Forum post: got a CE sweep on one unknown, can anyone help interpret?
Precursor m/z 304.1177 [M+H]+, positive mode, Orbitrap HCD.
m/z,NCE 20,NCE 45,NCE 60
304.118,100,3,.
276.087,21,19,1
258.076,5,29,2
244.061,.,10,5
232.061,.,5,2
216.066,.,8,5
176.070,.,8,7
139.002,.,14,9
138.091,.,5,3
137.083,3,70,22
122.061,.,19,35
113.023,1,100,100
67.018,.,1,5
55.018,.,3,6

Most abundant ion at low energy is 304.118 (C16H18NO5+); at high energy it is 113.023 (C5H5O3+).
Q: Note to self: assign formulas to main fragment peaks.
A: 276.087 C14H14NO5+, 258.076 C14H12NO4+, 244.061 C13H10NO4+, 139.002 C6H3O4+, 137.083 C8H11NO+, 122.061 C7H8NO+, 113.023 C5H5O3+
Q: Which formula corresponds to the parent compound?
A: C16H17NO5
Q: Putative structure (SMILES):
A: c1(C(=O)Nc2cc(C)ccc2OC)cc(=O)c(OCC)co1
